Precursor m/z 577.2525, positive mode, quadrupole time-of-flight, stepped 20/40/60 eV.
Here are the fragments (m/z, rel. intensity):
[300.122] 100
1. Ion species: [2M+Na]+
2. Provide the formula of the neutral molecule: C15H19NO4
3. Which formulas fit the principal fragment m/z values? 300.122 C15H19NNaO4+
